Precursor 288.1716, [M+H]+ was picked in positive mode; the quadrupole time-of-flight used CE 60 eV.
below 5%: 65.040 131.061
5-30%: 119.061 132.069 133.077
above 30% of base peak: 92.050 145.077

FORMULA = C16H21N3O2
SMILES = CC1OCCCC1C(=O)NCCc1nc2ccccc2[nH]1
